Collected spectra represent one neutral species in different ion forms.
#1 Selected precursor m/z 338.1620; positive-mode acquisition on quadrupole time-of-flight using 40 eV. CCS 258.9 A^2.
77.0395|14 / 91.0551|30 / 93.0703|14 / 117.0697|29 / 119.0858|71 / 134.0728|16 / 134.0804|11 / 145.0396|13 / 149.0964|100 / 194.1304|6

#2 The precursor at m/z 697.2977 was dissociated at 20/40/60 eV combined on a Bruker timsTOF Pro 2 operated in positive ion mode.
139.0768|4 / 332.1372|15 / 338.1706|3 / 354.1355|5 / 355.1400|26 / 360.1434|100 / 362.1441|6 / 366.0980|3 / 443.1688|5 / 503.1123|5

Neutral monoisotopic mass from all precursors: 337.1547 from 338.1620 as [M+H]+, 337.1542 from 697.2977 as [2M+Na]+.
Q: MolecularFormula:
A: C18H19N5O2
Q: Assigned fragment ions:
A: from the [2M+Na]+ precursor, 360.1434 C18H19N5NaO2+
Q: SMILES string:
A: COc1ccc(C)cc1C(C)NC(=O)c1ccccc1-n1cnnn1
